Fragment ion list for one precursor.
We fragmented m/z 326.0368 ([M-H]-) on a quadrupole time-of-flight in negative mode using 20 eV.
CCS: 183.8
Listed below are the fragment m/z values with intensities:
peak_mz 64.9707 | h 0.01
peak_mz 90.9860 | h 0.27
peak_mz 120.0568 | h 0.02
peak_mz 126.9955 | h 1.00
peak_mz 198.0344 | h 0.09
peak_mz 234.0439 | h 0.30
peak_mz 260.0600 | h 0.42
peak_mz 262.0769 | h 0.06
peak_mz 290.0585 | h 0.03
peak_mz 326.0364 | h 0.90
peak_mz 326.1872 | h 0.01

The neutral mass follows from [M-H]- as 326.0368 + 1.0073 = 327.0441 Da.
formula_candidates=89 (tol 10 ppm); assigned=C13H14ClN3O3S; error=-1.1 ppm; rdbe=8
Peak-by-peak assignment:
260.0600 C13H11ClN3O-, loss of H2O2S
234.0439 C11H9ClN3O-, loss of C2H4O2S
198.0344 C7H8N3O2S-, loss of C6H5ClO
126.9955 C6H4ClO-, loss of C7H9N3O2S
90.9860 C2H3O2S-, loss of C11H10ClN3O
In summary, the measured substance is O=S1(=O)CCc2nnc(COc3ccc(Cl)cc3)n2CC1, of composition C13H14ClN3O3S.
